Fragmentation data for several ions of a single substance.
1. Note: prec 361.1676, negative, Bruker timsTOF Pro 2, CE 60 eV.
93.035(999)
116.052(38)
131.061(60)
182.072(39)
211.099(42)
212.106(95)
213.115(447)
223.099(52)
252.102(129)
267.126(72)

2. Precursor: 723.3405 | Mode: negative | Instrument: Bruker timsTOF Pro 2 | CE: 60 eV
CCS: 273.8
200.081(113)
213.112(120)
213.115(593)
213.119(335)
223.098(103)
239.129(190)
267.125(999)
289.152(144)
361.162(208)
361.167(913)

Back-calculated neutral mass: 362.1749 from 361.1676 as [M-H]-, 362.1739 from 723.3405 as [2M-H]-.
Which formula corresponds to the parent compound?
C21H22N4O2
Top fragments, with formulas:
from the [2M-H]- precursor, 361.167 C21H21N4O2-, 267.125 C15H15N4O-, 213.115 C12H13N4-
Suggested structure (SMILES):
c1cc(C)cc(-c2nc(C3CC3)n[nH]2)c1NC(=O)C(C)Oc1ccccc1
